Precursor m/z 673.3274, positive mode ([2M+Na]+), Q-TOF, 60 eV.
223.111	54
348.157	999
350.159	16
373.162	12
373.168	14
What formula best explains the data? C20H23NO3
Calculated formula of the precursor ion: C40H46N2NaO6+
Main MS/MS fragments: 348.157 C20H23NNaO3+; 223.111 C16H15O+
SMILES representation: CC1Cc2cc(-c3ccc(CNC(=O)C(C)(C)O)cc3)ccc2O1
What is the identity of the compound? 2-hydroxy-2-methyl-N-{[4-(2-methyl-2,3-dihydro-1-benzofuran-5-yl)phenyl]methyl}propanamide
